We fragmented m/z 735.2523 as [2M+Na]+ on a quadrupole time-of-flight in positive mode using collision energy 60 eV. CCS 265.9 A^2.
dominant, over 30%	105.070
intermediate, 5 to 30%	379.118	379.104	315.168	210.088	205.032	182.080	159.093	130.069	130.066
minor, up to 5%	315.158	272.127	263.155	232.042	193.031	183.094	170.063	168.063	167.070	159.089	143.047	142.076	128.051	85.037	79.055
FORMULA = C18H20N4O2S
FRAGMENTS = 105.070 C8H9+, 79.055 C6H7+
GROUPS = sulfone; benzene ring
SMILES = Cc1ccc(CS(=O)(=O)Cc2nnnn2-c2c(C)cccc2C)cc1
NAME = 1-(2,6-dimethylphenyl)-5-{[(4-methylphenyl)methanesulfonyl]methyl}-1H-1,2,3,4-tetrazole
